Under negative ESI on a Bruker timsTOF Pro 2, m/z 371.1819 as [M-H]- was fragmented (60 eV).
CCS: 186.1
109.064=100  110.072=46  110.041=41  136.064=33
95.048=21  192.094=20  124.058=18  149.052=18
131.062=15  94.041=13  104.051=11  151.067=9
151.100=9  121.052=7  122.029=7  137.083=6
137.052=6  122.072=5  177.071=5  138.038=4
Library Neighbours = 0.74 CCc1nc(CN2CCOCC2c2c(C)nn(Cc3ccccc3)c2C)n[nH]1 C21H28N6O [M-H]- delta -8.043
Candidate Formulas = C26H25FO (+0.6 ppm), C15H30F2N2O4S (-0.7 ppm), C16H23F3N6O (+1.7 ppm), C15H34Cl2N4S (+2.8 ppm), C23H29FOS (-8.4 ppm); 70 CHNOPSFCl formulas within 10 ppm
Formula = C16H23F3N6O
Precursor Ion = C16H22F3N6O-
Fragments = 151.067 C8H8FN2-, 149.052 C8H6FN2-, 131.062 C8H7N2-, 110.072 C5H8N3-, 94.041 C4H4N3-
Groups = tertiary amine; morpholine; pyrazole; trifluoromethyl
Smiles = CCc1nc(CN2CCOCC2c2c(C)nn(CC(F)(F)F)c2C)n[nH]1
